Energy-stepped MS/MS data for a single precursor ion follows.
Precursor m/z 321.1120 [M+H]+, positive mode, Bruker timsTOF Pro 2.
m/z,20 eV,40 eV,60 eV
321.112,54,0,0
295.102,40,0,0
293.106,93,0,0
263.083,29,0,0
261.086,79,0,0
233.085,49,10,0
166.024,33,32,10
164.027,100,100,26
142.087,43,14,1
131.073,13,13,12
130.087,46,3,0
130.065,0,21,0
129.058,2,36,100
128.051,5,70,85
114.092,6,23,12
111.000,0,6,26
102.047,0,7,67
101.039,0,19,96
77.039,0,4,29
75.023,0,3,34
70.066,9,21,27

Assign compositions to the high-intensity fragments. 142.087 C7H12NO2+, 130.087 C6H12NO2+, 114.092 C6H12NO+, 111.000 C6H4Cl+, 77.039 C6H5+, 75.023 C6H3+, 70.066 C4H8N+
Provide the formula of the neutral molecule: C15H17ClN4O2
Annotated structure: COC(=O)C1CCCN1Cc1cn(-c2ccc(Cl)cc2)nn1
